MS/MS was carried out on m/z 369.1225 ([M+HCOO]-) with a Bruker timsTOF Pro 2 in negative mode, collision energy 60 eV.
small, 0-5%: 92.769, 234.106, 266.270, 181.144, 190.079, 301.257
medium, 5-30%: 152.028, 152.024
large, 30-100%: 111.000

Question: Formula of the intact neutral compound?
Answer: C16H21ClN2O3
Question: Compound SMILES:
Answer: COCC(NC(=O)NC1C=CC(CO)C1)c1ccc(Cl)cc1
